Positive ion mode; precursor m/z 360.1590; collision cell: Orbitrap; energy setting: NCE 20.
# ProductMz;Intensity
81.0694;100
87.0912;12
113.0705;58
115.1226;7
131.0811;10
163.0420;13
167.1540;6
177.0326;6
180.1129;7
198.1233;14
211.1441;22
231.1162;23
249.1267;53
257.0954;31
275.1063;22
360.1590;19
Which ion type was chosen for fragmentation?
[M+H]+
Monoisotopic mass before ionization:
359.1515
Elemental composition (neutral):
C15H25N3O5S
Annotate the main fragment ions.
249.1267 C10H21N2O3S+, 113.0705 C5H9N2O+, 81.0694 C6H9+
Please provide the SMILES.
O=C(NC1CC1)C(=O)N1CCN(S(=O)(=O)CC2CCCCO2)CC1
Name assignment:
N-cyclopropyl-2-{4-[(oxan-2-yl)methanesulfonyl]piperazin-1-yl}-2-oxoacetamide
